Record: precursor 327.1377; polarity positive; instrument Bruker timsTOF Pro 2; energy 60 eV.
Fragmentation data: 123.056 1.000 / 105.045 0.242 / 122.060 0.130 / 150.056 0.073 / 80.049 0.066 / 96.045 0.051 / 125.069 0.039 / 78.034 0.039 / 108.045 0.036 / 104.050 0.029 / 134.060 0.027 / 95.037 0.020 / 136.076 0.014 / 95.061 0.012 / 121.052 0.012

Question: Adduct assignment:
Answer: [M+H]+
Question: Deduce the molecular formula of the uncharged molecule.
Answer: C15H22N2O4S
Question: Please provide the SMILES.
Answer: CC(C(=O)NCc1ccnc(OC2CCCC2)c1)S(C)(=O)=O
